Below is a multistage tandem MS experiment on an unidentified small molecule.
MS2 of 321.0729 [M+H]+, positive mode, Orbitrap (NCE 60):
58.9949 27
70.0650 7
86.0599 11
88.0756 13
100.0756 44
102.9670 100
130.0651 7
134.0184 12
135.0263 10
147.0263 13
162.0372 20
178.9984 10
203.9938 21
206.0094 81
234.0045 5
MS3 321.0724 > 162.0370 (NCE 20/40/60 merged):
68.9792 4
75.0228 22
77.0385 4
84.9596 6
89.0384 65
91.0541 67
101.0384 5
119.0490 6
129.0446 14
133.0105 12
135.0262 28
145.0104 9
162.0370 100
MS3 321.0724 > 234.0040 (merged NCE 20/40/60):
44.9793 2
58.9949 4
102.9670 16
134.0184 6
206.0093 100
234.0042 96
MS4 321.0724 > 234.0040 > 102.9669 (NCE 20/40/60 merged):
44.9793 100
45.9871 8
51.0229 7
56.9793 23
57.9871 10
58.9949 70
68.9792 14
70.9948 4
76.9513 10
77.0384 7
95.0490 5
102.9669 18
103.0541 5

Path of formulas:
C15H17N2O2S2+ -(C6H9NO2S)-> C9H8NS+
C15H17N2O2S2+ -(C4H9NO)-> C11H8NOS2+
From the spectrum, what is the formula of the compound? C15H16N2O2S2
Annotated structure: O=C(CSc1nc(-c2ccccc2)cs1)N1CCOCC1
